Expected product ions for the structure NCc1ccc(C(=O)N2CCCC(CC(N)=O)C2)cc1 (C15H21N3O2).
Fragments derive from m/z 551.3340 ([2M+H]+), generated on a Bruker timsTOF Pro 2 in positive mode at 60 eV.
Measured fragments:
79.0553:71[C6H7+] 116.0505:38[C8H6N+] 134.0600:999[C8H8NO+] 150.0570:48 186.1279:56[C13H16N+]
